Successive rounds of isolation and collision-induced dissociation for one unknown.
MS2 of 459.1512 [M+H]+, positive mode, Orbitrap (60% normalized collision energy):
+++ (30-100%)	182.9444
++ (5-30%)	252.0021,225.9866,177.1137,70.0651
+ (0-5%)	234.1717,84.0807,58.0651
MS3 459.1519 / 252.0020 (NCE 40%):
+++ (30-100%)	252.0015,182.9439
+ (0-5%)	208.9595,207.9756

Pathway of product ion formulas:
C21H28BrN6O+, minus C10H17N5 gives C11H11BrNO+
Top-ranked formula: C21H27BrN6O. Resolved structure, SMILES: Brc1ccc(C(=O)N2CCN(c3nc(C)cc(N4CCN(C)CC4)n3)CC2)cc1.
